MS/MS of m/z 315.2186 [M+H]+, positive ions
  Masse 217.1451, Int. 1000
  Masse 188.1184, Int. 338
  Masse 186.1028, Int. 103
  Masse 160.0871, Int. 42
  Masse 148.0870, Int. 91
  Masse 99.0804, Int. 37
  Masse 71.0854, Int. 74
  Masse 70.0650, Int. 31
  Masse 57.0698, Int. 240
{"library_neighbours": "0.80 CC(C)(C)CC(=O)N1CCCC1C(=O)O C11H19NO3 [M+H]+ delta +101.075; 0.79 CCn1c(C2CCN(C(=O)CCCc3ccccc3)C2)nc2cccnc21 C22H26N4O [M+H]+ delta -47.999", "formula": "C18H26N4O", "fragments": "217.1451 C12H17N4+; 188.1184 C11H14N3+; 186.1028 C11H12N3+; 160.0871 C9H10N3+; 148.0870 C8H10N3+; 99.0804 C6H11O+; 71.0854 C5H11+; 57.0698 C4H9+", "diagnostic_ions": "70.0650 = pyrrolinium (proline/pyrrolidine immonium), 57.0698 = butyl cation", "name": "1-(3-{3-ETHYL-3H-IMIDAZO[4,5-B]PYRIDIN-2-YL}PYRROLIDIN-1-YL)-3,3-DIMETHYLBUTAN-1-ONE", "smiles": "n1(CC)c(C2CCN(C(=O)CC(C)(C)C)C2)nc2cccnc21", "instrument": "Orbitrap ID-X", "collision_energy": "45% (normalized)"}
